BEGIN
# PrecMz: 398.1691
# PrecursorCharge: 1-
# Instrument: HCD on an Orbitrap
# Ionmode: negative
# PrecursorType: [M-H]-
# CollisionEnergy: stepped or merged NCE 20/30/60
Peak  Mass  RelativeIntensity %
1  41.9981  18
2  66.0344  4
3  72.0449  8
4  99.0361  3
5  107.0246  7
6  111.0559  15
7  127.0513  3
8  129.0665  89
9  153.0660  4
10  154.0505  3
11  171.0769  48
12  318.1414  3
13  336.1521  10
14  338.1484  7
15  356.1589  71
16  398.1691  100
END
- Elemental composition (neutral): C19H24F3N3O3
- Elucidated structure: c1ccc(C2CN(CC(F)(F)F)CC2NC(=O)C2CC(O)CN2C(C)=O)cc1
